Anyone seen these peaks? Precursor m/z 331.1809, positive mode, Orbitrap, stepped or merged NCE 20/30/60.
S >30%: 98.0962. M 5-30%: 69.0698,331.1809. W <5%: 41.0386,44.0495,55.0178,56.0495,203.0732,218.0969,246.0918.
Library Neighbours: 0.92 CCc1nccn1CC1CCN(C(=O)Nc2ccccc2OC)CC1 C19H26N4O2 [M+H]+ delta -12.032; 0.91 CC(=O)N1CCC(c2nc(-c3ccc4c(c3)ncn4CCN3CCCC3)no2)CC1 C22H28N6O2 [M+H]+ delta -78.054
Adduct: [M+H]+
Neutral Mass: 330.1732
Candidate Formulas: C22H22N2O (+1.2 ppm), C12H23FN8S (-4.3 ppm), C10H26N4O8 (-4.4 ppm), C12H28FN2O5P (+5.0 ppm); 18 CHNOPSFCl formulas within 5 ppm
Formula: C22H22N2O
Fragments: 246.0918 C17H12NO+, 98.0962 C6H12N+, 69.0698 C5H9+, 44.0495 C2H6N+
Smiles: CC1CCCN1CCc1cc2cc(-c3ccc(C#N)cc3)ccc2o1
